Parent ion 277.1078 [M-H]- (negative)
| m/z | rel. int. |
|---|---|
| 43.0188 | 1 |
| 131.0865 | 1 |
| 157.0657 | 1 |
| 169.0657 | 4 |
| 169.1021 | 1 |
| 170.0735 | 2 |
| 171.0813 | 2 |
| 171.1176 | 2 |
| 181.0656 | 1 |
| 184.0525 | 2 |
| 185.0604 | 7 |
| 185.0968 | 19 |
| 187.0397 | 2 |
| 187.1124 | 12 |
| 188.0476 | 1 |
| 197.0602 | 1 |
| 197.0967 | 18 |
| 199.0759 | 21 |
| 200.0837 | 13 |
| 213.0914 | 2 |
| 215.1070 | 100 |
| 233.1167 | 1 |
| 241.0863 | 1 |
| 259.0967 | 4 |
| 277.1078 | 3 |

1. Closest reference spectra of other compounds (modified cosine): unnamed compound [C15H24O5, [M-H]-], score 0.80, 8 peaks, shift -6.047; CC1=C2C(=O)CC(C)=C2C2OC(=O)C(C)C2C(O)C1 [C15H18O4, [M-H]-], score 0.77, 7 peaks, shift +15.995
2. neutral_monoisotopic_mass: 278.1154
3. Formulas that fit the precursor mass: C9H11FN10 (-0.5 ppm), C15H18O5 (-1.2 ppm), C10H19ClN4O3 (+1.8 ppm), C8H18N6O3S (-3.7 ppm), C8H15FN6O4 (+4.3 ppm); 11 CHNOPSFCl formulas within 5 ppm
4. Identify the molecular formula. C15H18O5
5. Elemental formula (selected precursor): C15H17O5-
6. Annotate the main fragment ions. 215.1070 C14H15O2-; 199.0759 C13H11O2-; 185.0968 C13H13O-
7. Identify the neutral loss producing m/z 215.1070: CH2O3
8. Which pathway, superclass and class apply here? Terpenoids > Sesquiterpenoids > Guaiane sesquiterpenoids
9. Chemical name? 11beta,13-Dihydrolactucin
10. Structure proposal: CC1=C2C(=O)C=C(CO)C2C2OC(=O)C(C)C2C(O)C1
11. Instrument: Orbitrap ID-X, MSn scans merged into one pseudo-MS2
12. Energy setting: merged NCE 20/30/40/60
